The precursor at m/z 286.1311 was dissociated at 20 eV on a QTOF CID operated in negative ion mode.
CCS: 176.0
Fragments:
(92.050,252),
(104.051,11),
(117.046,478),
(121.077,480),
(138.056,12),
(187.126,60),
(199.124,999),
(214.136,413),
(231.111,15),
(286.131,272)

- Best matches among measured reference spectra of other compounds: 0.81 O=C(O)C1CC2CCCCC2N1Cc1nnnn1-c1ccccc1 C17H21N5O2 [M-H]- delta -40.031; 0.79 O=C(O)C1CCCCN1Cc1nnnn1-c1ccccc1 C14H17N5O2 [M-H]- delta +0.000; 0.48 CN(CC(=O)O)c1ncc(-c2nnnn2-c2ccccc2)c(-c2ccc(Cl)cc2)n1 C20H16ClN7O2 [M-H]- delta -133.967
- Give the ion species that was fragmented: [M-H]-
- Give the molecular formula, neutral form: C14H17N5O2
- What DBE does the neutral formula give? 9
- What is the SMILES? C(NC1(C(=O)O)CCCC1)c1nnnn1-c1ccccc1
